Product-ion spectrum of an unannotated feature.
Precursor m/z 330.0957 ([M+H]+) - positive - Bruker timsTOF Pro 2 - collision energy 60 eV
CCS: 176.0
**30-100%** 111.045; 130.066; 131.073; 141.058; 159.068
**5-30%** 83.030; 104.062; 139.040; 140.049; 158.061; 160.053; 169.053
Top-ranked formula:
C15H14F3NO4
Resolved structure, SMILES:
COCc1ccc(C(=O)Nc2cccc(OCC(F)(F)F)c2)o1
